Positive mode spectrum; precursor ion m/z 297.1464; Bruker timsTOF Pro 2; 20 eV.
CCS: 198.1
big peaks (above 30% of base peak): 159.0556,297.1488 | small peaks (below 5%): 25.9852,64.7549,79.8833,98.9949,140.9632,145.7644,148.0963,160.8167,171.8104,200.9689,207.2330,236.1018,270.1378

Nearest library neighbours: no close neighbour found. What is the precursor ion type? [M+H]+. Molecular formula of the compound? C15H16N6O. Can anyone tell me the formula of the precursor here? C15H17N6O+. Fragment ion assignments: 159.0556 C9H7N2O+. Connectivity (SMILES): Cc1nnc2n1CCN(C(=O)c1cn3c(C)cccc3n1)C2.
